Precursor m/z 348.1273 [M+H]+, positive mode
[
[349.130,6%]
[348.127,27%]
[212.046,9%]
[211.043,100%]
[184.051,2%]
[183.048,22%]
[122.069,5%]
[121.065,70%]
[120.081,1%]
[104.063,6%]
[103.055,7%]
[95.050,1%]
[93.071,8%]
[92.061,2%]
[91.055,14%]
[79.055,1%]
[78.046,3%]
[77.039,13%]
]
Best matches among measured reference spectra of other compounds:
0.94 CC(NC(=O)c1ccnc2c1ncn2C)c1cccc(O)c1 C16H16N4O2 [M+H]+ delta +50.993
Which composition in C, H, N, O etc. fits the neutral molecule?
C18H21NO4S
Structure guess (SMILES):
Cc1cc(S(C)(=O)=O)cc(C(=O)N2CCCc3occc3C2)c1C
Instrument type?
Bruker timsTOF Pro 2
Collision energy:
20/40/60 eV combined
CCS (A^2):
182.4
